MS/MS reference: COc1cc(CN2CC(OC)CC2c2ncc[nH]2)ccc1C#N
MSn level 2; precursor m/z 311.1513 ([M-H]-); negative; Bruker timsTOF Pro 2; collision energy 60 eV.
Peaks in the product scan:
strong (>30%): 143.0254 [C8H3N2O-]
medium (5-30%): 89.0270 [C6H3N-] 117.0224 131.0384 156.0453 [C10H6NO-] 157.0410 [C9H5N2O-] 183.0569 [C11H7N2O-]
weak (<5%): 93.0459 [C5H5N2-] 115.0300 [C7H3N2-] 117.0462 [C7H5N2-] 154.0538 [C10H6N2-] 169.0407 182.0474 [C11H6N2O-]
